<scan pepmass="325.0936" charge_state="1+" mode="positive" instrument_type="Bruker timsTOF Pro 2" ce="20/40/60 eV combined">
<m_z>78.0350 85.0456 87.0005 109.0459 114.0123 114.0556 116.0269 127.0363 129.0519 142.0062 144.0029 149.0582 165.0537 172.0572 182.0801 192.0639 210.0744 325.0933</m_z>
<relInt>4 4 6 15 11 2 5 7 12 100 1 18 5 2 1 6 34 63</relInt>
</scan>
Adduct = [M+H]+
Formula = C13H16ClF3N2O2
Smiles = Cn1cc(Cl)cc1C(=O)N1CCCCC1C(O)C(F)(F)F
Name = 1-[1-(4-chloro-1-methyl-1H-pyrrole-2-carbonyl)piperidin-2-yl]-2,2,2-trifluoroethan-1-ol
